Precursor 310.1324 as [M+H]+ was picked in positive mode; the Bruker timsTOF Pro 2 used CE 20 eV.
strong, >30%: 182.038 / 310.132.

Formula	C15H20ClN3O2
Smiles	NCC1CCN(C(=O)CN2CCOc3ccc(Cl)cc32)C1
